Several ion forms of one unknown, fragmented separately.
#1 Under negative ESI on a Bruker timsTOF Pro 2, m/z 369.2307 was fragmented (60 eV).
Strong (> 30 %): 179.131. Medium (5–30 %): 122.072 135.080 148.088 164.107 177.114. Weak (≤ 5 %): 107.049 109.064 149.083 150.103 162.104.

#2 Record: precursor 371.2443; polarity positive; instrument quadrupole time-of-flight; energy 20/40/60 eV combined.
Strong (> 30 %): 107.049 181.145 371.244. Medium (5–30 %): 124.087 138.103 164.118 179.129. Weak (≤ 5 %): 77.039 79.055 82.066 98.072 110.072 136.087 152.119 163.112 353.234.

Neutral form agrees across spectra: 370.2380 from 369.2307 as [M-H]-, 370.2370 from 371.2443 as [M+H]+.
1. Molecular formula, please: C21H30N4O2
2. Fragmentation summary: from the [M-H]- precursor, 179.131 C9H15N4-, 177.114 C9H13N4-, 164.107 C10H14NO-, 135.080 C9H11O-, 122.072 C6H8N3-
3. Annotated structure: CCc1nc(C2CCN(C(=O)Cc3ccc(OCC(C)C)cc3)CC2)n[nH]1
